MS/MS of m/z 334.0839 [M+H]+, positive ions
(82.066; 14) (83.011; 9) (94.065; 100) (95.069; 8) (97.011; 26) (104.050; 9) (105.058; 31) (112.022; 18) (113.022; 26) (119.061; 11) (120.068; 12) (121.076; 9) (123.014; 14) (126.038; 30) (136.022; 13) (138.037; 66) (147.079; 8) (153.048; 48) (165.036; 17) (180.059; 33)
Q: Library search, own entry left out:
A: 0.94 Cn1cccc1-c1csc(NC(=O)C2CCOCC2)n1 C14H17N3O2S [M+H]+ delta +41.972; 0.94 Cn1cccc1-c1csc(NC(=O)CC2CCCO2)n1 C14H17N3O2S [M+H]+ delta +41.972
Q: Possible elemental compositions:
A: C21H10F3N (+0.3 ppm), C13H14F3N3O2S (+2.2 ppm), C13H17F2N3OS2 (-4.5 ppm), C8H21ClN5O3PS (-7.5 ppm), C15H13ClFN5O (-7.9 ppm); 81 CHNOPSFCl formulas within 10 ppm
Q: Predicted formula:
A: C13H14F3N3O2S
Q: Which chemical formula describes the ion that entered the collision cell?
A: C13H15F3N3O2S+
Q: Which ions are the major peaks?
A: 180.059 C8H10N3S+, 83.011 C2H2F3+, 82.066 C5H8N+
Q: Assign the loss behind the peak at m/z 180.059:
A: C5H5F3O2
Q: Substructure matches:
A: amide; thiazole; trifluoromethyl
Q: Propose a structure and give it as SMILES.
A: Cn1cccc1-c1csc(NC(=O)CCOCC(F)(F)F)n1
Q: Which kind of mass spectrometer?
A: Bruker timsTOF Pro 2
Q: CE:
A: 60 eV
Q: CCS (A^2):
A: 168.7
